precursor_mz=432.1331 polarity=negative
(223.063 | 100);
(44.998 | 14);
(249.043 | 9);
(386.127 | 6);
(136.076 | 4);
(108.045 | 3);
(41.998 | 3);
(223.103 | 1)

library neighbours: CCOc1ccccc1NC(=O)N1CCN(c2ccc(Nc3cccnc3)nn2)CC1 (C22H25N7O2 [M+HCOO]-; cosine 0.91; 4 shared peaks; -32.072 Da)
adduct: [M+HCOO]-
formula: C20H22ClN3O3
diagnostic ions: 41.998 = cyanate
smiles: CCOc1ccccc1NC(=O)NCC1CC(=O)N(c2ccc(Cl)cc2)C1
instrument: Orbitrap ID-X
collision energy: NCE 20%
